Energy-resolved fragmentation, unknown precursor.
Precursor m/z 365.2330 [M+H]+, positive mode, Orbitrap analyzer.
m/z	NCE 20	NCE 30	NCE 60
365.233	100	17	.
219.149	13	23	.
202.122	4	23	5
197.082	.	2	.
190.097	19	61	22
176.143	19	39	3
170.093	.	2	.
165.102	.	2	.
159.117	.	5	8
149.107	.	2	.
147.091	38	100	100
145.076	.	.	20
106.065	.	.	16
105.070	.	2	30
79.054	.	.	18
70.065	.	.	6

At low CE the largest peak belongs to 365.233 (C22H29N4O+); by high CE, 147.091 (C9H11N2+) is largest.
Q: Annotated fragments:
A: 219.149 C13H19N2O+; 202.122 C13H16NO+; 190.097 C10H12N3O+; 176.143 C12H18N+; 147.091 C9H11N2+; 145.076 C9H9N2+; 106.065 C7H8N+; 105.070 C8H9+
Q: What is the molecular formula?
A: C22H28N4O
Q: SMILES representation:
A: Cc1ccc(CC2CCCN2C(=O)NC2CCCc3nc(C)ncc32)cc1
